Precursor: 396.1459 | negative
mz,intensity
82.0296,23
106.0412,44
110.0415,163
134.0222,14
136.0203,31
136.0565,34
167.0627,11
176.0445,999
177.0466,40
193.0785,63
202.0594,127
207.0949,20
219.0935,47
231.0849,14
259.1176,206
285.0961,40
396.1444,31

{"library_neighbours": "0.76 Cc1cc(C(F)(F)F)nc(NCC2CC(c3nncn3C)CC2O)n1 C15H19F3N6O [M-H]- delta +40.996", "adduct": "[M-H]-", "formula": "C18H19F4N5O", "precursor_ion": "C18H18F4N5O-", "fragments": "259.1176 C11H14F3N4-, 202.0594 C8H7F3N3-, 193.0785 C10H10FN2O-, 176.0445 C6H5F3N3-, 110.0415 C6H5FN-", "groups": "amide; tertiary amine; benzene ring; piperazine; pyrimidine; trifluoromethyl; aryl fluoride", "smiles": "Cc1cc(C(F)(F)F)nc(N2CCN(CC(=O)Nc3ccc(F)cc3)CC2)n1", "instrument": "Bruker timsTOF Pro 2", "collision_energy": "40 eV", "ccs": "210.0"}
